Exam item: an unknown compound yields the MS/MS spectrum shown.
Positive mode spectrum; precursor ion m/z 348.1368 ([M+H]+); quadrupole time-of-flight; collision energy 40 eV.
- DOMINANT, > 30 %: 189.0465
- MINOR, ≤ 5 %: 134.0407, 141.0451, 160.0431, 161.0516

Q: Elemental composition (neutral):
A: C17H18FN3O4
Q: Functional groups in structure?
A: carboxylic acid; amide; benzene ring; pyrazole; aryl fluoride
Q: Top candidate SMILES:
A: O=C(O)CN(C(=O)c1ccn(-c2ccc(F)cc2)n1)C1CCOCC1
